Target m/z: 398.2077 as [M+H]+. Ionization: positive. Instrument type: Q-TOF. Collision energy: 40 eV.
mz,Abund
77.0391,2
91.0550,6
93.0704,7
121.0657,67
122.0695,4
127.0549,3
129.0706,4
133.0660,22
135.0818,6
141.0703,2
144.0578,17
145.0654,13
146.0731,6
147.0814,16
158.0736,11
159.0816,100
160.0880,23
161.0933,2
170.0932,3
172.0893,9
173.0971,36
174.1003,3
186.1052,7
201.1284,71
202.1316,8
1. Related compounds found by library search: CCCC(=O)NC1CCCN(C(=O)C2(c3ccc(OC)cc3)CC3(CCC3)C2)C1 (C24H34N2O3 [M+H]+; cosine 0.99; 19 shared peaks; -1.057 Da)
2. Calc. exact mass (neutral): 397.2002
3. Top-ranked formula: C22H27N3O4
4. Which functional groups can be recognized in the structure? amide; methoxy; benzene ring; morpholine
5. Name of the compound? 4-[2-(4-methoxyphenyl)spiro[3.3]heptane-2-carbonyl]-2-(5-methyl-1,3,4-oxadiazol-2-yl)morpholine
6. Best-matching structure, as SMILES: COc1ccc(C2(C(=O)N3CCOC(c4nnc(C)o4)C3)CC3(CCC3)C2)cc1
